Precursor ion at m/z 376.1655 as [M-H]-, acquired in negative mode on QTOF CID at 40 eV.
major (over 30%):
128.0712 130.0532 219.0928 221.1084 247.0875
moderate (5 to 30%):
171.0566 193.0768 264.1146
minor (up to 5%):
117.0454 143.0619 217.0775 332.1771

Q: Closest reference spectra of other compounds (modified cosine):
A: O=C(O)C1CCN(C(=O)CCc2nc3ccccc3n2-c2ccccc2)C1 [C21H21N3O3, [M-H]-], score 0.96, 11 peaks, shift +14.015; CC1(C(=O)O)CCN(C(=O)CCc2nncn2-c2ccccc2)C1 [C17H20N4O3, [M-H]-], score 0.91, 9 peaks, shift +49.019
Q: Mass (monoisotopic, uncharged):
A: 377.1739
Q: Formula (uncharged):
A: C22H23N3O3
Q: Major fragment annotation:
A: 247.0875 C16H11N2O-, 221.1084 C15H13N2-, 219.0928 C15H11N2-, 130.0532 C8H6N2-, 128.0712 C6H10NO2-
Q: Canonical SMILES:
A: CC1(C(=O)O)CCN(C(=O)CCc2nc3ccccc3n2-c2ccccc2)C1
